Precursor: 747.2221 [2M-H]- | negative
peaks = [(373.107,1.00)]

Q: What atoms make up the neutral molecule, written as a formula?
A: C18H19ClN4O3
Q: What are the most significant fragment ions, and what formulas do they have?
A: 373.107 C18H18ClN4O3-
Q: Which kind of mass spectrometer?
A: Bruker timsTOF Pro 2
Q: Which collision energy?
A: 20 eV
Q: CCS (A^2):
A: 269.1
